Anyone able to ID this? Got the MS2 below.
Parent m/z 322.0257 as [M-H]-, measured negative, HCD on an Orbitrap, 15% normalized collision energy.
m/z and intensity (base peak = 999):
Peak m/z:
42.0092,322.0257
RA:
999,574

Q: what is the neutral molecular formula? C13H11Cl2N5O
Connectivity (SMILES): n1nc(NCc2ccc(-c3ccc(Cl)cc3Cl)o2)n(C)n1
